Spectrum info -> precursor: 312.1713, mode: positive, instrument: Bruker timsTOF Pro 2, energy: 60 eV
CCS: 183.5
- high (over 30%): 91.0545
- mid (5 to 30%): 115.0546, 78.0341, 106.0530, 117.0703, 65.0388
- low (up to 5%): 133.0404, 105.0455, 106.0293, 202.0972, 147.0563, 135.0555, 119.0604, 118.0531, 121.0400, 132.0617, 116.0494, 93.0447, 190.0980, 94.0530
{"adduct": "[M+H]+", "precursor_ion": "C18H22N3O2+", "fragments": "133.0404 C7H5N2O+; 117.0703 C9H9+; 115.0546 C9H7+; 106.0530 C6H6N2+; 106.0293 C6H4NO+; 105.0455 C6H5N2+; 91.0545 C7H7+; 78.0341 C5H4N+", "formula": "C18H21N3O2", "rdbe": "10", "groups": "amide; alcohol; benzene ring; pyridine", "smiles": "c1(C(=O)NCC=C)ccc(NCC(O)Cc2ccccc2)nc1"}
